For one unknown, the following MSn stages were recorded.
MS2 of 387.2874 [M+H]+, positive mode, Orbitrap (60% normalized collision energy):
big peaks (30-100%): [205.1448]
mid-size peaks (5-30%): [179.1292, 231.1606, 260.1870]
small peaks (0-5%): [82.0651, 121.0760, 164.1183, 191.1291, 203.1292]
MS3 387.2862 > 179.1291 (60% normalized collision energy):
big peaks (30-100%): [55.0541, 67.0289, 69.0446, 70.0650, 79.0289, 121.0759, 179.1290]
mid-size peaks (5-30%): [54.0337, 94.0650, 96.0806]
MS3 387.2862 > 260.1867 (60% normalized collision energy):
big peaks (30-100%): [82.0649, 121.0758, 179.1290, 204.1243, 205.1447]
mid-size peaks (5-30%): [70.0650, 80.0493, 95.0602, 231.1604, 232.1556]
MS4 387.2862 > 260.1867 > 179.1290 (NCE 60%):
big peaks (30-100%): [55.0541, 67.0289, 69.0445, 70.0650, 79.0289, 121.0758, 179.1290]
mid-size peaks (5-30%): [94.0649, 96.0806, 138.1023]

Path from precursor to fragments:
C21H35N6O+ -(C12H20N2O)-> C9H15N4+
C21H35N6O+ -(C7H13NO)-> C14H22N5+ -(C5H7N)-> C9H15N4+
1. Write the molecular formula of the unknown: C21H34N6O
2. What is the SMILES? Cc1nc(N2CCCC2)cc(N2CCN(CC(=O)N3CCCCCC3)CC2)n1
